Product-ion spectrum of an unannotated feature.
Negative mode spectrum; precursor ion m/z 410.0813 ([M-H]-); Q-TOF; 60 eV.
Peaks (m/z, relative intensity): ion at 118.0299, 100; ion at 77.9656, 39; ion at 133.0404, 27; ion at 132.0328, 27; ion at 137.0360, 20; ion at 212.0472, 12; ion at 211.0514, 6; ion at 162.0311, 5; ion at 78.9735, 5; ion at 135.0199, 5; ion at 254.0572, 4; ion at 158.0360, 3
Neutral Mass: 411.0889
Precursor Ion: C20H16N3O5S-
Formula: C20H17N3O5S
Smiles: Cc1oc(S(N)(=O)=O)cc1-c1nc(-c2ccccc2OCc2ccccc2)no1
Name: 4-{3-[2-(benzyloxy)phenyl]-1,2,4-oxadiazol-5-yl}-5-methylfuran-2-sulfonamide
